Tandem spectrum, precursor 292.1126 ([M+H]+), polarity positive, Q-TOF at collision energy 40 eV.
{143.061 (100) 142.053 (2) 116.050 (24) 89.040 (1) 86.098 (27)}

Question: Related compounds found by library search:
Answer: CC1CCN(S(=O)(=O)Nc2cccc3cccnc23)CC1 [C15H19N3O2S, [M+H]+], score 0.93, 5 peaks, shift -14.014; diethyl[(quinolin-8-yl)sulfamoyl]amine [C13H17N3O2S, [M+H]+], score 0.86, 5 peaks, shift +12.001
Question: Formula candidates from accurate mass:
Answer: C14H14F5N (+2.3 ppm), C14H17N3O2S (+4.0 ppm), C8H17ClF3N5O (-7.0 ppm); 39 CHNOPSFCl formulas within 10 ppm
Question: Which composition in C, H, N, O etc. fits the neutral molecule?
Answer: C14H17N3O2S
Question: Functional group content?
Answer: aniline nitrogen, sulfonamide, benzene ring, pyridine, piperidine
Question: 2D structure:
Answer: N1(S(=O)(=O)Nc2cccc3cccnc23)CCCCC1
